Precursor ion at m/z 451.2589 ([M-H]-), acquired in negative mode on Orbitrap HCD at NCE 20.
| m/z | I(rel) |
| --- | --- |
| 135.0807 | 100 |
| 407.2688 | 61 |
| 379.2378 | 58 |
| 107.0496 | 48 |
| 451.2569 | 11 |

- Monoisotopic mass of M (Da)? 452.2675
- From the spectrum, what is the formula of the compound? C27H36N2O4
- Main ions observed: 407.2688 C26H35N2O2-; 379.2378 C24H31N2O2-; 135.0807 C9H11O-
- What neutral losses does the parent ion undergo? CO2 (carbon dioxide) to 407.2688
- Biosynthetic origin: Terpenoids / Diterpenoids
- Propose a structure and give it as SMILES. CCOc1cc(CC(=O)NC(CC(C)C)c2ccccc2N2CCCCC2)ccc1C(=O)O
- Give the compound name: Repaglinide
